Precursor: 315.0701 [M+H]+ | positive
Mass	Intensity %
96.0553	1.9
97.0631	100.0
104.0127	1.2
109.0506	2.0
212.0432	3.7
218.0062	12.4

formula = C12H9F3N4O3
fragments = 218.0062 C8H3F3NO3+; 97.0631 C4H7N3+
groups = amide; nitro; benzene ring; pyrazole; trifluoromethyl
smiles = Cn1ccc(NC(=O)c2ccc(C(F)(F)F)cc2[N+](=O)[O-])n1
instrument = Orbitrap ID-X
collision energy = NCE 30%
